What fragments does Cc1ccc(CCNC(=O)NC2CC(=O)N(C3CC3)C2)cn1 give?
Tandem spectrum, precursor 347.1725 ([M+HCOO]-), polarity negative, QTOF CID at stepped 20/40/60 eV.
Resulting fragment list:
94.068:2[C6H8N-] 122.061:100[C7H8NO-] 178.095:2 182.093:7[C8H12N3O2-] 301.167:33[C16H21N4O2-] 347.177:4
Ion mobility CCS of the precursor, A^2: 188.4
